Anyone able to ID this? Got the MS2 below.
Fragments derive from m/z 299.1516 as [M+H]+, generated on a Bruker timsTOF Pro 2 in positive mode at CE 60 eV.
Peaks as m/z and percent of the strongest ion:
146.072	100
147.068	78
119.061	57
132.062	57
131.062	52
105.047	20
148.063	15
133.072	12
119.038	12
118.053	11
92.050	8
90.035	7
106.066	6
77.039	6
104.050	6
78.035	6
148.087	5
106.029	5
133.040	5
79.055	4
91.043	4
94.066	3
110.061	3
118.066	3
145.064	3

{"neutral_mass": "298.1430", "formula": "C16H18N4O2", "rdbe": "10", "groups": "aniline nitrogen, benzene ring", "smiles": "Cc1noc(C)c1Cc1nc(-c2ccc(N(C)C)cc2)no1"}
